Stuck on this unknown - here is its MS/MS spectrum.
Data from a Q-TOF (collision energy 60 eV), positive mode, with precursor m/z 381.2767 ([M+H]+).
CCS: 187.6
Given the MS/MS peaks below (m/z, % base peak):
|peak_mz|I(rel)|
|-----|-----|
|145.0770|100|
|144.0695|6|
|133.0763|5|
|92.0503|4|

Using [M+H]+, the arithmetic 381.2767 - 1.0073 gives 380.2694 Da for M.
10 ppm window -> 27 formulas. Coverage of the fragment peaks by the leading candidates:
C19H33FN6O -1.5 ppm, 100%
C22H32N6 +1.5 ppm, 100%
C19H36N6S -7.3 ppm, 100%
Tie-break: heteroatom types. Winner C22H32N6 (+1.5 ppm, RDBE 10); runner-up C19H36N6S needs more element kinds.
Annotated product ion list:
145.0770 C9H9N2+, loss of C13H24N4
144.0695 C9H8N2+, loss of C13H25N4
133.0763 C8H9N2+, loss of C14H24N4
92.0503 C6H6N+, loss of C16H27N5
Substructure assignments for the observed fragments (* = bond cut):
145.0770 *Cc1cnc2c(C)cccn12
144.0695 *Cc1cnc2c(C)cccn12
133.0763 *c1cnc2c(C)cccn12
Solution: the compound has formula C22H32N6 and SMILES CCN1CCCC(CN(C)Cc2cnc3c(C)cccn23)C1c1cnn(C)c1.
